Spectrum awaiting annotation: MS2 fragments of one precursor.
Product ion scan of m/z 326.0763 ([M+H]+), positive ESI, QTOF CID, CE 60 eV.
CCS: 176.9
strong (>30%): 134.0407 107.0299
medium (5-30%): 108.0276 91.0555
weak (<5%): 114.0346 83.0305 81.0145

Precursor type [M+H]+; M(neutral) = 326.0763 - 1.0073 = 325.0690 Da.
Of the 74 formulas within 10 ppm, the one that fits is C17H12FN3OS (+1.6 ppm, RDBE 13).
Working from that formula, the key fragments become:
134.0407 C8H5FN+, loss of C9H8N2OS
107.0299 C7H4F+, loss of C10H9N3OS
Structural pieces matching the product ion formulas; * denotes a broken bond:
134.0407 *Cc1cc(C#N)ccc1F
107.0299 *Cc1cc(*)ccc1F
The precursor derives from 3-{[(5-benzyl-1,3,4-oxadiazol-2-yl)sulfanyl]methyl}-4-fluorobenzonitrile (C17H12FN3OS), SMILES N#Cc1ccc(F)c(CSc2nnc(Cc3ccccc3)o2)c1.
